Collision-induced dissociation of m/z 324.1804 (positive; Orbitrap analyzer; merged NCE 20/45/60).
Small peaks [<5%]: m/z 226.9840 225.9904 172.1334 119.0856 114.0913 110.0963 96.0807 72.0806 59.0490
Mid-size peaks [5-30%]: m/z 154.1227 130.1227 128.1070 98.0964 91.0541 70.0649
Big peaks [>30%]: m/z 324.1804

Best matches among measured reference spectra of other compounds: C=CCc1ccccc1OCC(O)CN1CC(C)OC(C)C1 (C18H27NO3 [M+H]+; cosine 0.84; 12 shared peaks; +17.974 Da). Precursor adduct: [M+H]+. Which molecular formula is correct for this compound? C17H25NO5. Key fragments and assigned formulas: 154.1227 C9H16NO+; 130.1227 C7H16NO+; 128.1070 C7H14NO+; 110.0963 C7H12N+; 98.0964 C6H12N+; 91.0541 C7H7+; 70.0649 C4H8N+; 59.0490 C3H7O+. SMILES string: COC(=O)c1ccc(OCC(O)CN2CC(C)OC(C)C2)cc1.
